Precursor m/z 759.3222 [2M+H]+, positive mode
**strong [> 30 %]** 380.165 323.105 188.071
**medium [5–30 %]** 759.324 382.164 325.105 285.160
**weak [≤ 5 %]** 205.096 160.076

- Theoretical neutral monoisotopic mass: 379.1566
- Molecular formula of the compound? C18H25N3O4S
- Parent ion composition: C36H51N6O8S2+
- Major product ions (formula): 285.160 C17H21N2O2+, 188.071 C11H10NO2+
- Propose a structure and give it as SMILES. CS(=O)(=O)NC1CCCCC1NC(=O)c1ccc(C(=O)NC2CC2)cc1
- Identify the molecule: N1-cyclopropyl-N4-(2-methanesulfonamidocyclohexyl)benzene-1,4-dicarboxamide
- MS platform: Bruker timsTOF Pro 2
- CE: 20/40/60 eV combined
- CCS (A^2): 268.5
